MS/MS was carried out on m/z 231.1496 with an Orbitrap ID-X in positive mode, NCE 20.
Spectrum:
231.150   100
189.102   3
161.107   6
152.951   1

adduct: [M+H]+
neutral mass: 230.1419
precursor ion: C14H19N2O+
fragments: 189.102 C11H13N2O+, 161.107 C10H13N2+
neutral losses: C3H6 (propene) to 189.102
formula: C14H18N2O
rdbe: 7
class: Organoheterocyclic compounds > Pyrazolopyridines
groups: ketone, pyridine, pyrazole
smiles: CC(C)C(=O)c1c(C(C)C)nn2ccccc12
name: ibudilast
